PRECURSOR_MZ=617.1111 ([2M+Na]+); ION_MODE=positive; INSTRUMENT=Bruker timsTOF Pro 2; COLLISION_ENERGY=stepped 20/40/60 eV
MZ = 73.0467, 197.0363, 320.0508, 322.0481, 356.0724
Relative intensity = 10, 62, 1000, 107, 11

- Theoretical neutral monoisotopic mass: 297.0606
- Proposed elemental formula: C12H15N3O2S2
